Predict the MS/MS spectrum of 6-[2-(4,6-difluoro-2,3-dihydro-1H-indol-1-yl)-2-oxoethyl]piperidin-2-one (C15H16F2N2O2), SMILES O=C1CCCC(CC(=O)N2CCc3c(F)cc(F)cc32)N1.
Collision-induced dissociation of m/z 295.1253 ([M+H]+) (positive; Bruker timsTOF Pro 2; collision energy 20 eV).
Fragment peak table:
# m/z	Relative
98.061	1.000
140.071	0.369
156.063	0.223
198.073	0.130
295.126	0.878
Collision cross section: 170.6
